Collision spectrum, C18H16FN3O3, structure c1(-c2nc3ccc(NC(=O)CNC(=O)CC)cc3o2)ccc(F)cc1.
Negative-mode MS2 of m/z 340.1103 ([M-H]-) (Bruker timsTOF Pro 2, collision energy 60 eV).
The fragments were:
strong (>30%): 226.0541 227.0615
medium (5-30%): 75.0224 146.0411 207.0564 227.0673
weak (<5%): 132.0339
Ion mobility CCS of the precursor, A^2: 197.2
